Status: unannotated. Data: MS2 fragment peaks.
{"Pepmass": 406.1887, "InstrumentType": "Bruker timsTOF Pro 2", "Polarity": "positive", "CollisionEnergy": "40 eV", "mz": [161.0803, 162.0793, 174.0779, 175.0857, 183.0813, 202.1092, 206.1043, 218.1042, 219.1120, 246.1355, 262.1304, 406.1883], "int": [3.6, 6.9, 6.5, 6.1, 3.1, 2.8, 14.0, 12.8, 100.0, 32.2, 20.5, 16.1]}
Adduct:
[M+H]+
What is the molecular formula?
C22H23N5O3
Structure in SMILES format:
OC(COc1cccc2ccccc12)Cn1cnc2c(N3CCOCC3)ncnc21
